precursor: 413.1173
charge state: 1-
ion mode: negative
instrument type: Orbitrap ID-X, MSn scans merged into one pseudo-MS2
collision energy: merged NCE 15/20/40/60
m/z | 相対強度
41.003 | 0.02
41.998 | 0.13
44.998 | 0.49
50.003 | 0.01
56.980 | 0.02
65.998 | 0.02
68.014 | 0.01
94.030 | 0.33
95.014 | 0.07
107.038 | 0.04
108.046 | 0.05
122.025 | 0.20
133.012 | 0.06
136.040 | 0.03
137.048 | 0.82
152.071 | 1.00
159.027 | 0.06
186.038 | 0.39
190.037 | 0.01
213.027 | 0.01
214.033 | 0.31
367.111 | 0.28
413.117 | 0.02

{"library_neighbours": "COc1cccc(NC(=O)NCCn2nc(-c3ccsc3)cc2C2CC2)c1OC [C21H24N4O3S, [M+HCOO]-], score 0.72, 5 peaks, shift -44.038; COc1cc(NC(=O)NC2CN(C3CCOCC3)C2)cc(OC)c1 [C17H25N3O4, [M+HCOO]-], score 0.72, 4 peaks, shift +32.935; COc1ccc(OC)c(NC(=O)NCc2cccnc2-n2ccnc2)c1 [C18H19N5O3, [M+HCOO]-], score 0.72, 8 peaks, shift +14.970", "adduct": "[M+HCOO]-", "formula": "C20H20N2O3S", "precursor_ion": "C21H21N2O5S-", "smiles": "COc1cc(NC(=O)NCc2ccccc2-c2ccsc2)cc(OC)c1"}
